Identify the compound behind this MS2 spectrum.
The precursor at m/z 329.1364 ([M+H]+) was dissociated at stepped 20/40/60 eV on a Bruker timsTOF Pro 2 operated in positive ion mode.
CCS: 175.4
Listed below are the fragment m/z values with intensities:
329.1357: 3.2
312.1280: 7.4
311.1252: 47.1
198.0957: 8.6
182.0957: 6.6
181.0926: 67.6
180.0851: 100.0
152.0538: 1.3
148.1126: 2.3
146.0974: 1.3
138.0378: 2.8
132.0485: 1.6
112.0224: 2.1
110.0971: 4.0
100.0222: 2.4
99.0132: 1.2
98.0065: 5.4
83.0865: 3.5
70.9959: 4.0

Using [M+H]+, the arithmetic 329.1364 - 1.0073 gives 328.1291 Da for M.
Of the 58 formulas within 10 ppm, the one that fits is C15H24N2O2S2 (+3.7 ppm, RDBE 5).
The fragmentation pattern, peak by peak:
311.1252 C15H23N2OS2+, loss of water (H2O)
181.0926 C10H15NS+, loss of C5H10NO2S
180.0851 C10H14NS+, loss of C5H11NO2S
98.0065 C4H4NS+, loss of C11H21NO2S
83.0865 C6H11+, loss of C9H14N2O2S2
70.9959 C3H3S+, loss of C12H22N2O2S
Portions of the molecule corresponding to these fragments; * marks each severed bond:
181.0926 *Cc1csc(C2CCCCC2)n1
180.0851 *Cc1csc(C2CCCCC2)n1
98.0065 *Cc1csc(*)n1
83.0865 *C1CCCCC1
Record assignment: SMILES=CCCNC(=O)CS(=O)Cc1csc(C2CCCCC2)n1; formula=C15H24N2O2S2
